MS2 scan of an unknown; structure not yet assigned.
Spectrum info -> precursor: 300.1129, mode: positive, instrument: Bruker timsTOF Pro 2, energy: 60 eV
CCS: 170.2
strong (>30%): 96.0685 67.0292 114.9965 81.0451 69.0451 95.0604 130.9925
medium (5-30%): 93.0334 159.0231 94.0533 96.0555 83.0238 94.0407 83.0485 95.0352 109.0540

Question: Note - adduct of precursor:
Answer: [M+H]+
Question: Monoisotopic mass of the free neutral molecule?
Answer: 299.1052
Question: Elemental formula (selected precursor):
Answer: C11H18N5O3S+
Question: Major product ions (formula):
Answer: 159.0231 C5H7N2O2S+; 130.9925 C3H3N2O2S+; 114.9965 C3H3N2OS+; 96.0685 C5H8N2+; 95.0604 C5H7N2+; 81.0451 C4H5N2+; 69.0451 C3H5N2+; 67.0292 C3H3N2+
Question: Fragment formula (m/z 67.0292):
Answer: C3H3N2+
Question: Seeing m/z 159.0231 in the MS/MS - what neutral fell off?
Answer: C6H11N3O
Question: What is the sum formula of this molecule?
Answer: C11H17N5O3S
Question: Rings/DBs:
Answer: 6
Question: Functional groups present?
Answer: aniline nitrogen, sulfonamide, pyrazole
Question: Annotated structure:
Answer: CCn1cc(S(=O)(=O)Nc2noc(C(C)(C)C)n2)cn1
